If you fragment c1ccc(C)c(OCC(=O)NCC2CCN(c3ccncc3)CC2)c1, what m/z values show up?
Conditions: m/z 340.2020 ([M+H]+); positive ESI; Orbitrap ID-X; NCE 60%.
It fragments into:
232.144|7 "C13H18N3O+"
190.134|25 "C11H16N3+"
175.123|33 "C11H15N2+"
161.107|100 "C10H13N2+"
133.076|3 "C8H9N2+"
122.083|2 "C7H10N2+"
121.076|13 "C7H9N2+"
120.068|2 "C7H8N2+"
108.068|6 "C6H8N2+"
107.060|35 "C6H7N2+"
95.060|5 "C5H7N2+"
94.052|3 "C5H6N2+"
79.041|4 "C5H5N+"
